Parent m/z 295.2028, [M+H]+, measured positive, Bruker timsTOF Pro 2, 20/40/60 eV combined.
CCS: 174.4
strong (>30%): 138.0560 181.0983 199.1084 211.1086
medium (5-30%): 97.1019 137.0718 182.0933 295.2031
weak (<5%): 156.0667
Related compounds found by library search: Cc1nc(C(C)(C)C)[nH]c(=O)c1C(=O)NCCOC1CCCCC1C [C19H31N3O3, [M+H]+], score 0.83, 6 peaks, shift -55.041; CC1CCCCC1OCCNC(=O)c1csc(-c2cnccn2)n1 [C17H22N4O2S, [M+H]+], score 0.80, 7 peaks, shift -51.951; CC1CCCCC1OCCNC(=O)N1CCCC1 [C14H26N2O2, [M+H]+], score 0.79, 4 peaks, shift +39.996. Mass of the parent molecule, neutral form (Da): 294.1943. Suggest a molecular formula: C16H26N2O3. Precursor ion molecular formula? C16H27N2O3+. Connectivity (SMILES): CC(C)c1cc(C(=O)N2CCOC(C(C)(C)C)CC2)no1.
